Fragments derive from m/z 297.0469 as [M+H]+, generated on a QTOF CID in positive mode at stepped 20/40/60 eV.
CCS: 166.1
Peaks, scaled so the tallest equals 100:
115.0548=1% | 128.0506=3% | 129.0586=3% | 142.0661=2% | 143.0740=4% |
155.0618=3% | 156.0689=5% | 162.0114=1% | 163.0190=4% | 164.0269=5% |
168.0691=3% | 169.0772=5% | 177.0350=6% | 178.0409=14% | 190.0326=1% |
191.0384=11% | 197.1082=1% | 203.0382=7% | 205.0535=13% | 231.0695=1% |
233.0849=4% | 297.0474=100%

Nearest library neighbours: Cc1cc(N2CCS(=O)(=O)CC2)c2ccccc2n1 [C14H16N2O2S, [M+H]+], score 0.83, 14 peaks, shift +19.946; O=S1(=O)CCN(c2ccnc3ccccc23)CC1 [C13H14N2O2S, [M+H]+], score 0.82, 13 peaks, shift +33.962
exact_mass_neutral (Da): 296.0386
Best-fit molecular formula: C13H13ClN2O2S
Key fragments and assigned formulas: 205.0535 C11H10ClN2+; 203.0382 C11H8ClN2+; 191.0384 C10H8ClN2+; 164.0269 C9H7ClN+; 156.0689 C10H8N2+
What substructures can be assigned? sulfone, benzene ring, pyridine, aryl chloride
In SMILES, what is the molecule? O=S1(=O)CCN(c2ccnc3ccc(Cl)cc23)CC1
